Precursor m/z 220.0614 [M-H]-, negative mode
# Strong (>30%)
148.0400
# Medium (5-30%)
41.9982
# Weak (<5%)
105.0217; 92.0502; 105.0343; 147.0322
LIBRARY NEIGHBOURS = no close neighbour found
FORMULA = C11H11NO4
FRAGMENTS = 148.0400 C8H6NO2-; 41.9982 CNO-
DIAGNOSTIC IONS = 41.9982 = cyanate
SMILES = Cc1ccc2oc(=O)n(CCC(=O)O)c2c1
INSTRUMENT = Orbitrap ID-X
COLLISION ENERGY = NCE 60
